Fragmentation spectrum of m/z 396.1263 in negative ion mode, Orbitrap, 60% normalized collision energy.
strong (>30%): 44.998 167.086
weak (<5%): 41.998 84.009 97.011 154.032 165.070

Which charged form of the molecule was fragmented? [M+HCOO]-. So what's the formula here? C21H21NO2S. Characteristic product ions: 41.998 = cyanate. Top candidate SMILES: Cc1ccsc1C(O)CNC(=O)C(c1ccccc1)c1ccccc1.
